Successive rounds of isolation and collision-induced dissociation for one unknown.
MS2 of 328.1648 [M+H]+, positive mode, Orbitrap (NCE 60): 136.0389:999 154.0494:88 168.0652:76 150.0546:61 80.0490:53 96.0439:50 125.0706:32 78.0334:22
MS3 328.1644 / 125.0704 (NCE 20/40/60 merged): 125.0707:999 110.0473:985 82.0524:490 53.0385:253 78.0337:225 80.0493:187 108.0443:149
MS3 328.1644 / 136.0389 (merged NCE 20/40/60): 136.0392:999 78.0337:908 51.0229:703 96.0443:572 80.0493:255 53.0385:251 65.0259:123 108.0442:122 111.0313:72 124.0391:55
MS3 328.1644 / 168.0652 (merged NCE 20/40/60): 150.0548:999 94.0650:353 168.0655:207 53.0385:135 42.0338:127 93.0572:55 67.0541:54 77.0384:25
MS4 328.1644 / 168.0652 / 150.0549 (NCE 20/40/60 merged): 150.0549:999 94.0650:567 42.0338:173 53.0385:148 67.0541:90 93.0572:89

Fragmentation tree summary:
C18H22N3O3+, minus C12H13NO2 gives C6H9N2O+
C18H22N3O3+, minus C11H16N2O gives C7H6NO2+
formula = C18H21N3O3
smiles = COc1ncccc1C(=O)N1CCCC(COc2ccncc2)C1
